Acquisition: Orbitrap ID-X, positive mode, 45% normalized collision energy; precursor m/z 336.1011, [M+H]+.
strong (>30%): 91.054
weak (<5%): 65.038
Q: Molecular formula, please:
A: C18H14ClN5
Q: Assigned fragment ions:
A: 91.054 C7H7+
Q: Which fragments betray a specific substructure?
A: 91.054 = benzyl/tropylium
Q: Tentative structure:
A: Clc1ccc(-n2ncc3c(NCc4ccccc4)ncnc32)cc1
